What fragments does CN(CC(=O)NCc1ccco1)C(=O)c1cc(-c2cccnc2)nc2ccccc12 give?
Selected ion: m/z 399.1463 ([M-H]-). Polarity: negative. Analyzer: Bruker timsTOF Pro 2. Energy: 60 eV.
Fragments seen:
strong (>30%): 97.0049 204.0695 205.0767
medium (5-30%): 178.0400 217.0755
weak (<5%): 78.0349 79.0203 94.0309 96.0468 103.0314 138.0549 178.0372
